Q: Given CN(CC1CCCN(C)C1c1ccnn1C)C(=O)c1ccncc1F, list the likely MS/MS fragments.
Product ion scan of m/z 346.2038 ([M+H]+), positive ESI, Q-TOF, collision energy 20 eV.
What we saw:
- 110.0972[15]
- 124.0197[2]
- 135.0924[3]
- 161.1085[4]
- 167.0619[4]
- 192.1500[35]
- 250.1362[4]
- 264.1511[8]
- 287.1680[3]
- 315.1619[46]
- 328.1932[3]
- 346.2049[100]
